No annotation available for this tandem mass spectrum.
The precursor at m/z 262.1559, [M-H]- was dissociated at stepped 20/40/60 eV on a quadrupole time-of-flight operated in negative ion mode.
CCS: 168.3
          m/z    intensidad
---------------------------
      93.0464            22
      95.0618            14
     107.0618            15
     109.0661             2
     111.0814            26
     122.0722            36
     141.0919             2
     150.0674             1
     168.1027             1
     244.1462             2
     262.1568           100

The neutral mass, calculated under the [M-H]- assumption, is 262.1559 + 1.0073 = 263.1632 Da.
Formula: C14H21N3O2, -0.8 ppm, RDBE 6 (one of 9 candidates at 10 ppm).
Here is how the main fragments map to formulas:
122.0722 C6H8N3-, loss of C8H12O2
111.0814 C7H11O-, loss of C7H9N3O
107.0618 C6H7N2-, loss of C8H13NO2
95.0618 C5H7N2-, loss of C9H13NO2
93.0464 C5H5N2-, loss of C9H15NO2
The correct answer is 2-cyclohexyl-2-hydroxy-N-[(2-methylpyrimidin-4-yl)methyl]acetamide, C14H21N3O2, SMILES Cc1nccc(CNC(=O)C(O)C2CCCCC2)n1.
Without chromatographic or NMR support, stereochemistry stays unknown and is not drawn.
